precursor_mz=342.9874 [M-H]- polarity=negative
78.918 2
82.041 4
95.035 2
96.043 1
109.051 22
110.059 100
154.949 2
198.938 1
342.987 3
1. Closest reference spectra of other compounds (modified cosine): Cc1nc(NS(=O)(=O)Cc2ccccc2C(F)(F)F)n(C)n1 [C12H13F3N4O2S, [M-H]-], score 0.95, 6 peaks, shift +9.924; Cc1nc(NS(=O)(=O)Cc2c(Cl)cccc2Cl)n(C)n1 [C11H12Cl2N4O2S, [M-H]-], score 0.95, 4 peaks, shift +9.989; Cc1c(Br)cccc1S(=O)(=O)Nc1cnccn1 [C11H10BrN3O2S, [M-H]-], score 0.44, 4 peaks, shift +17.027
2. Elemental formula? C11H13BrN4O2S
3. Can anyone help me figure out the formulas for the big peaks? 109.051 C4H5N4-; 82.041 C3H4N3-
4. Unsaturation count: 7
5. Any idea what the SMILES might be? Cc1nc(NS(=O)(=O)Cc2ccc(Br)cc2)n(C)n1
6. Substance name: 1-(4-bromophenyl)-N-(1,3-dimethyl-1H-1,2,4-triazol-5-yl)methanesulfonamide
7. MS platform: Bruker timsTOF Pro 2
8. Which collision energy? 40 eV
9. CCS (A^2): 181.1
